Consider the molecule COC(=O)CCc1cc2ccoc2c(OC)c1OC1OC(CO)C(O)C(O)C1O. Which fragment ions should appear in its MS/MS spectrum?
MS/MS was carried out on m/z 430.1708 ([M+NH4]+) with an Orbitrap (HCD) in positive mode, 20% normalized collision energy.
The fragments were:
LOW [<5%]: 216.1239
MID [5-30%]: 251.0920	177.0553	187.0395
HIGH [>30%]: 219.0659
